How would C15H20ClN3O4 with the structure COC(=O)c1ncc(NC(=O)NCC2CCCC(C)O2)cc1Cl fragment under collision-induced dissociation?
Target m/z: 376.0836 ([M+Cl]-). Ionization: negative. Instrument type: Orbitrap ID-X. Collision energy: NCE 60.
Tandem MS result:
dominant (> 30 %)	185.0125 [C7H6ClN2O2-]
intermediate (5–30 %)	169.9891	149.0356 [C7H5N2O2-]	141.9939	125.9990 [C5H3ClN2-]	90.0221 [C5H2N2-]
minor (≤ 5 %)	111.0561 [C5H7N2O-]	106.0170	91.0299 [C5H3N2-]	89.0142 [C5HN2-]
